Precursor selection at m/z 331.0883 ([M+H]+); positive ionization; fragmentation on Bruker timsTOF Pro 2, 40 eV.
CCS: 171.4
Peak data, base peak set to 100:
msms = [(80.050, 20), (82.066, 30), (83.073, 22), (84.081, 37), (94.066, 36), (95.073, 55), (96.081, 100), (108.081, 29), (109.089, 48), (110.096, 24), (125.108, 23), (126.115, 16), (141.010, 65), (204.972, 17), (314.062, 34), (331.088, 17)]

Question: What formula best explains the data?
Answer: C14H19ClN2O3S
Question: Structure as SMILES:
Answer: COc1ccc(Cl)c(S(=O)(=O)N2CCCC3CNCC32)c1
